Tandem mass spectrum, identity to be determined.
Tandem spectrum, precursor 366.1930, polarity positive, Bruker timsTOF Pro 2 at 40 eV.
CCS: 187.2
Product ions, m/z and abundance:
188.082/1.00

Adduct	[M+H]+
Formula	C20H23N5O2
Smiles	Cc1cc(C)n2nc(C)c(C(=O)N3CCC(Oc4ccccn4)CC3)c2n1
